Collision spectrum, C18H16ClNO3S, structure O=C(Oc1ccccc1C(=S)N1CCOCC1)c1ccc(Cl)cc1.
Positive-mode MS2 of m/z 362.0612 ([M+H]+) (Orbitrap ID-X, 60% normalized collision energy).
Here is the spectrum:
154.9716 | 9
139.0056 | 24
138.9943 | 100 (C7H4ClO+)
129.0100 | 10 (C6H6ClO+)
